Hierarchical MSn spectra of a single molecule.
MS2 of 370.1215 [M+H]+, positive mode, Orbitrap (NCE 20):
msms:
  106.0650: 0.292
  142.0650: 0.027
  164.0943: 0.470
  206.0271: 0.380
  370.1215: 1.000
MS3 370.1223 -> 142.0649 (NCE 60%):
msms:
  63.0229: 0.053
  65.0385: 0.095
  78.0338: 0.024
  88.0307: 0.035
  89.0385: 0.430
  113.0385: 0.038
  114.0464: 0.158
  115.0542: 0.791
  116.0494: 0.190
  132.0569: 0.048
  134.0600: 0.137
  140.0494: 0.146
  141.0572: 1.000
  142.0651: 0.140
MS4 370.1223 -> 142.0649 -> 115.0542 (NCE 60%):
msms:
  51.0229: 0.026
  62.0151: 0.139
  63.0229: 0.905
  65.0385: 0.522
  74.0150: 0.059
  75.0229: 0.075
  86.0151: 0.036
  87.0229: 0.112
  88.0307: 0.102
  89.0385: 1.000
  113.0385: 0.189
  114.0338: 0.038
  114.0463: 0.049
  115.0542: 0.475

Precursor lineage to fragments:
C19H20N3O3S+ -(C9H12N2O3S)-> C10H8N+ -(CHN)-> C9H7+
FORMULA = C19H19N3O3S
SMILES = CNC(=O)Cc1ccc(NS(=O)(=O)c2c(C)ccc3cccnc23)cc1
